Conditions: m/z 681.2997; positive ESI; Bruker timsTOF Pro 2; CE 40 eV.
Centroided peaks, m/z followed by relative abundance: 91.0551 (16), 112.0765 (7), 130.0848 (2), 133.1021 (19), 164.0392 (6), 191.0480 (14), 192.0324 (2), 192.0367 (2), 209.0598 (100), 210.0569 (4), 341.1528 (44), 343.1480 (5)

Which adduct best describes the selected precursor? [2M+H]+
What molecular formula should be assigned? C16H24N2O4S
Proposed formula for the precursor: C32H49N4O8S2+
Which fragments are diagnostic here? 91.0551 = benzyl/tropylium
Which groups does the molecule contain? carboxylic acid, sulfonamide, benzene ring, piperidine
Compound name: 1-[(1-phenylbutyl)sulfamoyl]piperidine-4-carboxylic acid
Resolved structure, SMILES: C1CC(C(=O)O)CCN1S(=O)(=O)NC(CCC)c1ccccc1
